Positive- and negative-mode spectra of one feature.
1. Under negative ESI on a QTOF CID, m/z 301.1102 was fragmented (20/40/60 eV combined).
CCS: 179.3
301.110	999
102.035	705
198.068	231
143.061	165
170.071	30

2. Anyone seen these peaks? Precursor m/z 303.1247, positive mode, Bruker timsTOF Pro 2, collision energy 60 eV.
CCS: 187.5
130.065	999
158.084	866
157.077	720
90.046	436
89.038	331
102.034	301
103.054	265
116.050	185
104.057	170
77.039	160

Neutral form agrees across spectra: 302.1175 from 301.1102 as [M-H]-, 302.1174 from 303.1247 as [M+H]+.
Question: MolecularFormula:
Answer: C18H14N4O
Question: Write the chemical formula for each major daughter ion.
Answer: from the [M+H]+ precursor, 158.084 C10H10N2+, 157.077 C10H9N2+, 102.034 C7H4N+, 90.046 C7H6+, 89.038 C7H5+
Question: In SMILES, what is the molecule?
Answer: c1cc(C(=O)NCc2ccc(-n3ccnc3)cc2)ccc1C#N
